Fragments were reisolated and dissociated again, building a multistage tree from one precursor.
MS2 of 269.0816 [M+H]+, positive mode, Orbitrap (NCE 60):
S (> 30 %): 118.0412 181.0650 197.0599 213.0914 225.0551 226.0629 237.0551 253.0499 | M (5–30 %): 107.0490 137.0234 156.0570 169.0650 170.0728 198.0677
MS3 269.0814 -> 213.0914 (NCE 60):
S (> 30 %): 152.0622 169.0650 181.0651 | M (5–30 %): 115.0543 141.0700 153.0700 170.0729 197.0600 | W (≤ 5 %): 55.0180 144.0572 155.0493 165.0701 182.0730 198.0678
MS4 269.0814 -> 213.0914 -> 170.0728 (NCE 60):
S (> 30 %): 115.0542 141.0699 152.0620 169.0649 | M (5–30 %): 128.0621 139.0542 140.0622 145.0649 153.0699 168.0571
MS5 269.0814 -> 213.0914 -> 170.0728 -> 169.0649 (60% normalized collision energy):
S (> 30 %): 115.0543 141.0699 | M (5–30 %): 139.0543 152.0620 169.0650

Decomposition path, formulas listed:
C16H13O4+ -(C2O2)-> C14H13O2+ -(C2H3O)-> C12H10O+ -(H)-> C12H9O+
Top-ranked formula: C16H12O4. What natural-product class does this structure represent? Shikimates and Phenylpropanoids; Isoflavonoids. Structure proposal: COc1ccc(-c2coc3cc(O)ccc3c2=O)cc1. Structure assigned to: formononetin.
